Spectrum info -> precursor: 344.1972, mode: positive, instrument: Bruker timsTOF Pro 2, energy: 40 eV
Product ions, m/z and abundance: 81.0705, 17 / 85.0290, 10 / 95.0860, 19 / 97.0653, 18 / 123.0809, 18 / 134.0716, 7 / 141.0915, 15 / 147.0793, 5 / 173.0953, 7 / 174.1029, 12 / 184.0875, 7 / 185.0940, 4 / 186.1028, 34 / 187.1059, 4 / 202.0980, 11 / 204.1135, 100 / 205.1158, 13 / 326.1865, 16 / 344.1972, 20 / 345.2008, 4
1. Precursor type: [M+H]+
2. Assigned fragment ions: 326.1865 C19H24N3O2+; 204.1135 C11H14N3O+; 186.1028 C11H12N3+; 141.0915 C8H13O2+; 123.0809 C8H11O+; 97.0653 C6H9O+; 95.0860 C7H11+; 81.0705 C6H9+
3. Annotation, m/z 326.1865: C19H24N3O2+
4. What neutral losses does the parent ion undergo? H2O (water) to 326.1865
5. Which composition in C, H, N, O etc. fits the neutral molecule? C19H25N3O3
6. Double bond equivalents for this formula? 9
7. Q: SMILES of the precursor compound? O=C(CCC1CCCCO1)Nc1ccc2[nH]c(C3CCCO3)nc2c1
